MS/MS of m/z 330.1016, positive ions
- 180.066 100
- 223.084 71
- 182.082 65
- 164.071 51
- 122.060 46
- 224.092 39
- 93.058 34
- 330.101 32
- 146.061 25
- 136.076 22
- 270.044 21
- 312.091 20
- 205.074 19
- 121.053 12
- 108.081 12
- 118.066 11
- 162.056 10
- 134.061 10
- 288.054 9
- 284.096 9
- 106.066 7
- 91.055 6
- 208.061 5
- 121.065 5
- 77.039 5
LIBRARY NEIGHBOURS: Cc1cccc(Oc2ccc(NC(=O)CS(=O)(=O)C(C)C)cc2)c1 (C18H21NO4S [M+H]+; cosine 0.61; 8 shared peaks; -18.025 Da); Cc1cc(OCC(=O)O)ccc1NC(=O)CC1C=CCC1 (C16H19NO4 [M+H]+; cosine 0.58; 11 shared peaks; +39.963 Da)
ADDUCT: [M+H]+
NEUTRAL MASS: 329.0933
CANDIDATE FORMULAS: C13H9F2N9 (-1.7 ppm), C14H19NO6S (+3.1 ppm), C12H13F6N3O (-5.9 ppm), C18H11N5O2 (+9.3 ppm); 59 CHNOPSFCl formulas within 10 ppm
FORMULA: C14H19NO6S
SMILES: Cc1cc(OCC(=O)O)ccc1NC(=O)CS(=O)(=O)C(C)C
NAME: 2-{3-methyl-4-[2-(propane-2-sulfonyl)acetamido]phenoxy}acetic acid
INSTRUMENT: Bruker timsTOF Pro 2
COLLISION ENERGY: stepped 20/40/60 eV
CCS: 179.1
